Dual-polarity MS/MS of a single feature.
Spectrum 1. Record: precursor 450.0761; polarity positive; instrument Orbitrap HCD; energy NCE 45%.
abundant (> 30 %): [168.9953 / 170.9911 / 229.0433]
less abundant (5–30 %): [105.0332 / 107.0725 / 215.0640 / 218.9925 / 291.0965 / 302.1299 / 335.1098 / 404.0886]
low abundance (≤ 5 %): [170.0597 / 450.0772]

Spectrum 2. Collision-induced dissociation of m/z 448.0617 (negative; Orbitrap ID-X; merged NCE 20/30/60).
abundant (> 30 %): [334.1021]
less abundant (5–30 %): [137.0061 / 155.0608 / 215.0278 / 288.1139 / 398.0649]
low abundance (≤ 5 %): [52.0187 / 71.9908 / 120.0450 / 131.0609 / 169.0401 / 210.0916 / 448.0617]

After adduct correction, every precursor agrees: 449.0688 from 450.0761 as [M+H]+, 449.0690 from 448.0617 as [M-H]-.
FORMULA: C20H17F2N3O3S2
FRAGMENTS: from the [M-H]- precursor, 398.0649 C19H16N3O3S2-; 334.1021 C19H16N3OS-; 288.1139 C18H14N3O-; 155.0608 C10H7N2-
SMILES: Cc1ccc(-n2nc3c(c2NC(=O)c2ccccc2S(=O)(=O)C(F)F)CSC3)cc1
